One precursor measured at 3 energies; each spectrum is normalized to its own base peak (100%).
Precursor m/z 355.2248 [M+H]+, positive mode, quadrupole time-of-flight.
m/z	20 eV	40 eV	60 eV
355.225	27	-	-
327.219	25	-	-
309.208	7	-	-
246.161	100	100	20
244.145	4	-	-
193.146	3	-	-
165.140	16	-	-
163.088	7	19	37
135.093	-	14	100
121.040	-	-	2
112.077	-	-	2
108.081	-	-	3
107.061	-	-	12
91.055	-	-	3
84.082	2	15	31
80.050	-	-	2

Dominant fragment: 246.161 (C14H20N3O+) at low energy, 135.093 (C8H11N2+) at high energy.
FRAGMENTS: 246.161 C14H20N3O+; 163.088 C9H11N2O+; 135.093 C8H11N2+; 107.061 C6H7N2+; 84.082 C5H10N+
FORMULA: C19H26N6O
SMILES: O=C(Cc1n[nH]c2c1CCCC2)N1CCCC1Cn1cc(C2CC2)nn1
